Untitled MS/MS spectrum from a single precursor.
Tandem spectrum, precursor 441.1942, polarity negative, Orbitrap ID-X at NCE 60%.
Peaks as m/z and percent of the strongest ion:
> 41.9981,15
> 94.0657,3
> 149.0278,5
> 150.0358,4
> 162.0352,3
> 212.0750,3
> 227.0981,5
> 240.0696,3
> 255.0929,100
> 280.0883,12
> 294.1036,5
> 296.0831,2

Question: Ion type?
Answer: [M-H]-
Question: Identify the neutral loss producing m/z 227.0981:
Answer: C9H14N2O4
Question: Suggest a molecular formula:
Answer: C23H27FN4O4
Question: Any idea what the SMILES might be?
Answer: Cc1[nH]c(C=C2C(=O)Nc3ccc(F)cc32)c(C)c1C(=O)NCC(O)CN1CCOCC1
